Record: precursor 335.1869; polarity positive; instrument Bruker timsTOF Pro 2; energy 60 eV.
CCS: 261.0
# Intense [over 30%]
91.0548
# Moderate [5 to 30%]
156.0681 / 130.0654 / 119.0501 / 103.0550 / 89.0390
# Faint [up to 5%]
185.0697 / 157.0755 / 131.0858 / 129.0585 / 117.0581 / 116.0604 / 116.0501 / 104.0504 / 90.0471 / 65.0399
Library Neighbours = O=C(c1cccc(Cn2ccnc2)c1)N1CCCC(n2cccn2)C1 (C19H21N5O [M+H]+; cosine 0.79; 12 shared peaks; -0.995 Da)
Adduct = [M+H]+
Neutral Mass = 334.1794
Candidate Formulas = C20H22N4O (+0.8 ppm), C10H20F2N10O (+2.0 ppm), C9H24F2N6O5 (+6.0 ppm); 33 CHNOPSFCl formulas within 10 ppm
Formula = C20H22N4O
Fragments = 156.0681 C10H8N2+, 130.0654 C9H8N+, 119.0501 C8H7O+, 116.0501 C8H6N+, 103.0550 C8H7+, 91.0548 C7H7+, 90.0471 C7H6+, 89.0390 C7H5+
Smiles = CC(C)N(Cc1ccccn1)C(=O)c1cccc(Cn2ccnc2)c1
